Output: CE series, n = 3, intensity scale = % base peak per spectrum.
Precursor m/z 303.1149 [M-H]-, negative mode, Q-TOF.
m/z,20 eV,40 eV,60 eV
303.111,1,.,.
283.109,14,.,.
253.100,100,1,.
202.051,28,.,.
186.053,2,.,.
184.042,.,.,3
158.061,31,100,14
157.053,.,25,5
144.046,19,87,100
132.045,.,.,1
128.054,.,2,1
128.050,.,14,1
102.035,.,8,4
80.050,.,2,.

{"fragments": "283.109 C16H15N2O3-; 158.061 C10H8NO-; 157.053 C10H7NO-; 144.046 C9H6NO-; 128.050 C9H6N-", "formula": "C16H17FN2O3", "smiles": "O=C(Cn1ccc(=O)c2ccccc21)N1CC(F)CC1CO"}
